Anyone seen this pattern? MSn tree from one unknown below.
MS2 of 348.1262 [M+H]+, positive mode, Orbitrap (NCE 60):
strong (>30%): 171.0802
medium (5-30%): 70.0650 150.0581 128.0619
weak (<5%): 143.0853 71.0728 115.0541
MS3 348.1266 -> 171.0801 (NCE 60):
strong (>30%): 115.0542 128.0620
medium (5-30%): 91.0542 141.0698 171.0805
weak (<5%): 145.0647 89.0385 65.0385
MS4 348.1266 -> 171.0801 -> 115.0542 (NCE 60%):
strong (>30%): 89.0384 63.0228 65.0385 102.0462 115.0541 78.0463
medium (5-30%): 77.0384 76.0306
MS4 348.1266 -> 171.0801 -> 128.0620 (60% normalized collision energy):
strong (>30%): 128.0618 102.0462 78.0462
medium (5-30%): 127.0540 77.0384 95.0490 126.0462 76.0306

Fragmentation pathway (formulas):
C18H22NO4S+ -(C6H11NO3S)-> C12H11O+ -(C3H4O)-> C9H7+
C18H22NO4S+ -(C6H11NO3S)-> C12H11O+ -(C2H3O)-> C10H8+
FORMULA	C18H21NO4S
SMILES	N1(C(=O)Cc2coc3cc4c(cc23)CCC4)CCC(S(C)(=O)=O)C1
